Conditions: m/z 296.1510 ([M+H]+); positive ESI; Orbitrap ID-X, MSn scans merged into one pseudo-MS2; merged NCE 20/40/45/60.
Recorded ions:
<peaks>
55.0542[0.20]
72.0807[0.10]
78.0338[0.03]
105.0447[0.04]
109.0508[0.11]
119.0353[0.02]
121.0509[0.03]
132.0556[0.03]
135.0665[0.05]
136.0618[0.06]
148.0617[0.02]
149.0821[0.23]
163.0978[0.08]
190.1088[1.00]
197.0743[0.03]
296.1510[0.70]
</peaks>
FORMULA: C16H17N5O
SMILES: CC1(C)CN(c2ncnc3[nH]ncc23)Cc2ccccc2O1
